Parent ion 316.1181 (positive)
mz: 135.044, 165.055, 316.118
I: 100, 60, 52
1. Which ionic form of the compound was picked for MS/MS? [M+H]+
2. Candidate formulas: C17H17NO5 (+0.5 ppm), C10H20ClF2N5S (+3.9 ppm), C18H18FNOS (+4.8 ppm); 22 CHNOPSFCl formulas within 5 ppm
3. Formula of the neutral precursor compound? C17H17NO5
4. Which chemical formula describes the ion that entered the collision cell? C17H18NO5+
5. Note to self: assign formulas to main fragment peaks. 165.055 C9H9O3+, 135.044 C8H7O2+
6. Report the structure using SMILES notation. COc1cccc(OC)c1C(=O)NCc1ccc2c(c1)OCO2
7. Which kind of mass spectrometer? Orbitrap ID-X
8. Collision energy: NCE 20
